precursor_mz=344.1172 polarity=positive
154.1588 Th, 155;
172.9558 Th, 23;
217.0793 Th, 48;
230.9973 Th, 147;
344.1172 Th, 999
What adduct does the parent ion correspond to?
[M+H]+
Candidate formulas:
C17H23Cl2NO2 (-1.9 ppm), C10H20Cl2FN7O (+2.6 ppm), C13H18FN5O3S (-4.4 ppm); 32 CHNOPSFCl formulas within 5 ppm
MolecularFormula:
C17H23Cl2NO2
PRECURSOR_FORMULA:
C17H24Cl2NO2+
Fragment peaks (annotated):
230.9973 C10H9Cl2O2+, 154.1588 C10H20N+
How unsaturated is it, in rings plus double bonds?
6
Substructures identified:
ester; tertiary amine; benzene ring; piperidine; aryl chloride
Structure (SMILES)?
CC(CN1C(C)CCCC1C)OC(=O)c1ccc(Cl)cc1Cl
Which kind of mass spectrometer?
Orbitrap ID-X
Which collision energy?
20% (normalized)
